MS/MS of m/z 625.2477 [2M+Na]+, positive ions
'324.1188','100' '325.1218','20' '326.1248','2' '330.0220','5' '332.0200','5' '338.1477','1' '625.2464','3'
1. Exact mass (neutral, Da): 301.1290
2. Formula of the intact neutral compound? C15H18F3NO2
3. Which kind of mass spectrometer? Bruker timsTOF Pro 2
4. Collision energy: 20 eV
5. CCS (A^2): 243.2
